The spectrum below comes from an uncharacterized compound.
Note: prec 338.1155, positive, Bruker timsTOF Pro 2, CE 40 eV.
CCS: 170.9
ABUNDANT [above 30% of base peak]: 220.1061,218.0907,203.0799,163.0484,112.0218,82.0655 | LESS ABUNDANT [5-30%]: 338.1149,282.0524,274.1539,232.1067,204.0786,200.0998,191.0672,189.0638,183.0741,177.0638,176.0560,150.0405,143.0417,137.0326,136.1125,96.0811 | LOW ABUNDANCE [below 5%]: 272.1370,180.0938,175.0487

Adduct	[M+H]+
Neutral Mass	337.1072
Fragments	220.1061 C9H13F3N3+, 218.0907 C9H11F3N3+, 203.0799 C9H10F3N2+, 177.0638 C7H8F3N2+, 163.0484 C6H6F3N2+, 137.0326 C4H4F3N2+, 112.0218 C5H6NS+, 82.0655 C5H8N+
Formula	C13H18F3N3O2S
Groups	sulfonamide; piperidine; imidazole; trifluoromethyl
Smiles	C=CCCS(=O)(=O)N1CCC(c2ncc(C(F)(F)F)[nH]2)CC1
